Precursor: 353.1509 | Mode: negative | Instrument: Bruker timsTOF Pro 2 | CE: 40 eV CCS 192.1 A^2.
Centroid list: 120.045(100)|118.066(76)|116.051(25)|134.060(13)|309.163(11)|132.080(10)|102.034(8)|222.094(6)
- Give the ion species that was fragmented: [M-H]-
- Formula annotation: C20H22N2O4
- What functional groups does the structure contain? carboxylic acid, amide, tertiary amine, benzene ring, morpholine
- Molecular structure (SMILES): O=C(O)c1cccc(C(=O)NCC(c2ccccc2)N2CCOCC2)c1
